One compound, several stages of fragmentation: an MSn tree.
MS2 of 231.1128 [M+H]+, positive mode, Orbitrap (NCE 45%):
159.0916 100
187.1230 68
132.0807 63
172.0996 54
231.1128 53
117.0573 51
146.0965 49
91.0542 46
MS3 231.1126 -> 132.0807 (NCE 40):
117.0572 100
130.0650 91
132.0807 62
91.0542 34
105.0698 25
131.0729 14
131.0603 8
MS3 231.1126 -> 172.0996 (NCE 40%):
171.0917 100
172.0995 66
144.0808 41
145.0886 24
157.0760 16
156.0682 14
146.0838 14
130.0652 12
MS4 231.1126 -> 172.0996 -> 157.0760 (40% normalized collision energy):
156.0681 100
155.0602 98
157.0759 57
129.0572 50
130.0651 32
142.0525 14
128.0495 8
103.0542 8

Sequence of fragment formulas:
C13H15N2O2+ -(C2H3O2)-> C11H12N2+ -(CH3)-> C10H9N2+
formula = C13H14N2O2
smiles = CCc1c(C(=O)O)cnn1-c1cccc(C)c1
